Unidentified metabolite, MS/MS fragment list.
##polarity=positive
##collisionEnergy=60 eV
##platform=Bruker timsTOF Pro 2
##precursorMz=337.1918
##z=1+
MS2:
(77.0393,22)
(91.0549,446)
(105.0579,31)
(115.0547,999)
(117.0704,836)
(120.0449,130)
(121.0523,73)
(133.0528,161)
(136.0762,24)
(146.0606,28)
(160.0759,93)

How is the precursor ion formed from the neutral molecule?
[M+H]+
Formula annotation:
C21H24N2O2
State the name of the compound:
N-[1-(2-methoxyphenyl)pyrrolidin-3-yl]-1-phenylcyclopropane-1-carboxamide
What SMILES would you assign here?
COc1ccccc1N1CCC(NC(=O)C2(c3ccccc3)CC2)C1
